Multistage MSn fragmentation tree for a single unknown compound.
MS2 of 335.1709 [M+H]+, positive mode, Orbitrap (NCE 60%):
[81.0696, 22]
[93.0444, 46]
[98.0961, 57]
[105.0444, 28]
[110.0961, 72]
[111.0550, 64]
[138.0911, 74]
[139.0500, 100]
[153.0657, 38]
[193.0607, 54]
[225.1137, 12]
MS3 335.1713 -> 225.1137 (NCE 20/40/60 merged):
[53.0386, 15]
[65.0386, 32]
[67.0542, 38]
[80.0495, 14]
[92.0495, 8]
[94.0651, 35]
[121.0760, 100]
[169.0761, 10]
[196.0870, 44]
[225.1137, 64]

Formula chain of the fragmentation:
C16H23N4O4+ -(C3H10O4)-> C13H13N4+
Which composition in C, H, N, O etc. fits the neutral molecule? C16H22N4O4
Report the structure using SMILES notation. C1(NCC(=O)Nc2cccc(C(=O)OC)n2)(C(N)=O)CCCCC1
